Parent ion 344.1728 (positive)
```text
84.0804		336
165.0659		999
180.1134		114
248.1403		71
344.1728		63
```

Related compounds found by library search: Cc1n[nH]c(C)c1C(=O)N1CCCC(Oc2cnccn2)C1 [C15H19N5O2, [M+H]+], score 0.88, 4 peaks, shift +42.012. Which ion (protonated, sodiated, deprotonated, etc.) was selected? [M+H]+. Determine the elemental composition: C17H21N5O3. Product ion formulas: 248.1403 C13H18N3O2+; 180.1134 C9H14N3O+; 165.0659 C8H9N2O2+; 84.0804 C5H10N+. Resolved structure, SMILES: Cc1ncn(CC(=O)N2CCCC(Oc3ncccn3)C2)c(=O)c1C. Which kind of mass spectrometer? Orbitrap ID-X. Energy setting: 20% (normalized).
